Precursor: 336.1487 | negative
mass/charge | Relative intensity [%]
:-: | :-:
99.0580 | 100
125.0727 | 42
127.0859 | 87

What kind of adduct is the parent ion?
[M-H]-
Exact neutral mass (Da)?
337.1557
Formula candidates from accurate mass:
C17H24ClN3O2 (+0.8 ppm), C15H23N5O2S (-3.8 ppm), C15H28FNO2S2 (+4.2 ppm), C16H29Cl2NO2 (-4.6 ppm), C9H21FN9O2P (+5.9 ppm); 37 CHNOPSFCl formulas within 10 ppm
Which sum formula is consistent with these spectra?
C17H24ClN3O2
Can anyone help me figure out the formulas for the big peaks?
127.0859 C6H11N2O-; 125.0727 C6H9N2O-; 99.0580 C4H7N2O-
Compound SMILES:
CNC(=O)C1CCCN1C(=O)NCC(C)(C)c1cccc(Cl)c1
Instrument:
Bruker timsTOF Pro 2
Collision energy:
60 eV
CCS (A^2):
184.1
